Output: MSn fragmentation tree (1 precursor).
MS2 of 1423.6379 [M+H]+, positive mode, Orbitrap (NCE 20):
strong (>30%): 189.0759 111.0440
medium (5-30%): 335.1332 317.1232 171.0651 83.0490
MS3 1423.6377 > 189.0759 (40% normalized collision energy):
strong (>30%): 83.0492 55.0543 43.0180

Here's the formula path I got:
C66H103O33+ -(C58H90O28)-> C8H13O5+
Which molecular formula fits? C66H102O33
Which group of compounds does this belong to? Lipids and lipid-like molecules > Prenol lipids > Terpene glycosides
Compound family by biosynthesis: Terpenoids; Triterpenoids
Inferred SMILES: CC(=O)OC1C(C)OC(OC(=O)C23CCC(C)(C)CC2C2=CCC4C5(C)CCC(OC6OC(C(=O)O)C(O)C(O)C6OC6OC(CO)C(O)C(O)C6O)C(C)(C=O)C5CCC4(C)C2(C)CC3O)C(OC2OC(C)C(OC3OCC(O)C(O)C3O)C(O)C2O)C1OC1OC(CO)C(O)C1O
What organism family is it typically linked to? Caryophyllaceae
